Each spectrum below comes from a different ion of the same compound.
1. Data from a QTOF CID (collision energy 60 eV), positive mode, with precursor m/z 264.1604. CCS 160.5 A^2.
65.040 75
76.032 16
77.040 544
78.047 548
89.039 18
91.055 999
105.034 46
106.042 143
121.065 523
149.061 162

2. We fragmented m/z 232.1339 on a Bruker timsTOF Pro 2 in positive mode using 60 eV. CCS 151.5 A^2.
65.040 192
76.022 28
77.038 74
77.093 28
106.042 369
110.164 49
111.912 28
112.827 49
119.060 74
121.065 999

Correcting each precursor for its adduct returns 263.1531 from 264.1604 as [M+H]+, 263.1528 from 232.1339 as [M+H-CH3OH]+.
{"formula": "C15H21NO3", "fragments": "from the [M+H]+ precursor, 149.061 C9H9O2+, 121.065 C8H9O+, 91.055 C7H7+, 78.047 C6H6+, 77.040 C6H5+", "smiles": "COCC1CCC1NC(=O)c1ccc(OC)cc1C"}
